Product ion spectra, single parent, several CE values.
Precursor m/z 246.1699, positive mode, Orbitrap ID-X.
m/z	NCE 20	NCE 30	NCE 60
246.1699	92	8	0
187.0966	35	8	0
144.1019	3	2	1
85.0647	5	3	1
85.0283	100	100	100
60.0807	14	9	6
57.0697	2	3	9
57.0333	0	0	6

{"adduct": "[M]+", "fragments": "187.0966 C9H15O4+, 85.0283 C4H5O2+, 60.0807 C3H10N+", "formula": "C12H24NO4+", "class": "Organic nitrogen compounds > Organonitrogen compounds > Quaternary ammonium salts", "smiles": "CC(C)CC(=O)OC(CC(=O)O)C[N+](C)(C)C", "name": "isovaleryl-l-carnitine", "reported_from": "Panax ginseng"}
